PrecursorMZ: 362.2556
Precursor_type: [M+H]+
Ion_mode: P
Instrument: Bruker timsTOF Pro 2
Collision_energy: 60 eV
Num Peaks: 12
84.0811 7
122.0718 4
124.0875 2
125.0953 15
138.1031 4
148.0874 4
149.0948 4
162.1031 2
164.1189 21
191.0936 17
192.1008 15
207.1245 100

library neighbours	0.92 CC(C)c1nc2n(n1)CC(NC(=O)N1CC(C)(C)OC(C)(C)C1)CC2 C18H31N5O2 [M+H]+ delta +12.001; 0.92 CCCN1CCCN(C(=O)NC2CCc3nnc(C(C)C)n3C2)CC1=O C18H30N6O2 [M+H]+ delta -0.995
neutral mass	361.2478
candidate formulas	C19H31N5O2 (+1.5 ppm), C18H36ClN3O2 (-3.5 ppm), C18H35NO6 (+5.2 ppm), C17H30F3N5 (+8.3 ppm); 14 CHNOPSFCl formulas within 10 ppm
formula	C19H31N5O2
precursor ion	C19H32N5O2+
smiles	C1CC(NC(=O)N2CCCC(OC3CCC3)C2)Cn2c1nnc2C(C)C
